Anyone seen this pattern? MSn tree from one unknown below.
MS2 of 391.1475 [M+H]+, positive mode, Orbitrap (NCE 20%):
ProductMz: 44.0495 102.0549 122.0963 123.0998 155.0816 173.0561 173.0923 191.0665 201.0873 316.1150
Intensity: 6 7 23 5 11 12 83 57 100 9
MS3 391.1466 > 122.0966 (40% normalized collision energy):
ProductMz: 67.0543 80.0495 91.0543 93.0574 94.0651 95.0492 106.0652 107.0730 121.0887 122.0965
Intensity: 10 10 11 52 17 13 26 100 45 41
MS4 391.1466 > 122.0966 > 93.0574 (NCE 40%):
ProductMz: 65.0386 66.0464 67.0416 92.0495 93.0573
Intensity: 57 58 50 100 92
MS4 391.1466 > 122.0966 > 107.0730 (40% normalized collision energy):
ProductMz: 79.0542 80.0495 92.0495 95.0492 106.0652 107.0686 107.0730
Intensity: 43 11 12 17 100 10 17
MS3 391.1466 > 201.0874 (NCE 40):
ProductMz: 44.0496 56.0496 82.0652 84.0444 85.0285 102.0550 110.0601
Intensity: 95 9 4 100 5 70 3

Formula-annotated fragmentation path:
C14H23N4O9+ -(C6H10N2O5)-> C8H13N2O4+
Formula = C14H22N4O9
Name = Epitalon
Smiles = CC(N)C(=O)NC(CCC(=O)O)C(=O)NC(CC(=O)O)C(=O)NCC(=O)O
